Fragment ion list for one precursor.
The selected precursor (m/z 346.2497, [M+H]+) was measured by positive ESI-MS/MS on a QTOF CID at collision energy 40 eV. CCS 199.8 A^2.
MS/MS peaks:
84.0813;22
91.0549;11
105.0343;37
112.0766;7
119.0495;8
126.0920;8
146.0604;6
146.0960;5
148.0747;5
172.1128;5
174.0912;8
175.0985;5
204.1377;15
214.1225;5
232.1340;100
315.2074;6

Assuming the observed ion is [M+H]+, M is 346.2497 - 1.0073 = 345.2424 Da.
Mass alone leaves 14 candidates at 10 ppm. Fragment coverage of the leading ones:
C20H31N3O2 +2.3 ppm, 100%
C15H32ClN7 +4.8 ppm, 71%
C13H28FN9O +6.8 ppm, 71%
Since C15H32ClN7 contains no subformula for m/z 112.0766, and C20H31N3O2 yields C6H10NO+, the latter is preferred.
Formula C20H31N3O2 matches the most product ion signal (+2.3 ppm, 7 rings plus double bonds).
Annotated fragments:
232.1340 C14H18NO2+, loss of C6H14N2
204.1377 C13H18NO+, loss of C7H14N2O
174.0912 C11H12NO+, loss of C9H20N2O
126.0920 C7H12NO+, loss of C13H20N2O
119.0495 C8H7O+, loss of C12H25N3O
112.0766 C6H10NO+, loss of C14H22N2O
105.0343 C7H5O+, loss of C13H27N3O; benzoyl
91.0549 C7H7+, loss of C13H25N3O2; benzyl/tropylium
84.0813 C5H10N+, loss of C15H22N2O2; tetrahydropyridinium (piperidine type)
Final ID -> CNC1CCCN(C(=O)c2ccc(CN3CC(C)OC(C)C3)cc2)C1 | C20H31N3O2
